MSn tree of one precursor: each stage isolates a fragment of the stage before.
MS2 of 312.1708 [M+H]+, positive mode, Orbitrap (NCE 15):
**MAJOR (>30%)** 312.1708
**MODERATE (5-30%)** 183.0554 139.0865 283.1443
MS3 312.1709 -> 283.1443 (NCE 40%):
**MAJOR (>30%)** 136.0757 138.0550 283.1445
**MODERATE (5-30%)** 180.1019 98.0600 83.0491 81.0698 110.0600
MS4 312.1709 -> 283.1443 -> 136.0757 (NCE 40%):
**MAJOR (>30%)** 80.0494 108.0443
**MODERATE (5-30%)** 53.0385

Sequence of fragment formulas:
C18H22N3O2+ -(CH3N)-> C17H19N2O2+ -(C9H9NO)-> C8H10NO+
{"formula": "C18H21N3O2", "smiles": "c1nc(-c2ccccc2)ncc1C(=O)N(CC)CC1CCCO1"}
